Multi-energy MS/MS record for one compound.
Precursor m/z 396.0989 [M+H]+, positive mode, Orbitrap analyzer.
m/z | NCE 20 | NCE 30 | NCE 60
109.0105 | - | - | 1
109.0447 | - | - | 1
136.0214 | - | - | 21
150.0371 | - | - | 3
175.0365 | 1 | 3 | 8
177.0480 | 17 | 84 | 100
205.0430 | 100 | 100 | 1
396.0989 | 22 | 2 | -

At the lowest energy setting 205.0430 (C10H9N2OS+) is the base peak; at the highest, 177.0480 (C9H9N2S+) is.
Q: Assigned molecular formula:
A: C18H16F3N3O2S
Q: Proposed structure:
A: CN(CC(=O)NCc1ccc(OC(F)(F)F)cc1)c1nc2ccccc2s1
